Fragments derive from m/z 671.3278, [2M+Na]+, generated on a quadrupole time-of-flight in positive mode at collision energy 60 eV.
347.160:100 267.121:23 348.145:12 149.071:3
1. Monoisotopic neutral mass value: 324.1699
2. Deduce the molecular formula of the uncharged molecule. C17H20N6O
3. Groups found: methoxy, tertiary amine, pyridine, pyrrolidine, imidazole, pyrazole
4. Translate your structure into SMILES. COC1CC(c2nc(-c3cccnc3)c[nH]2)N(Cc2ccn[nH]2)C1
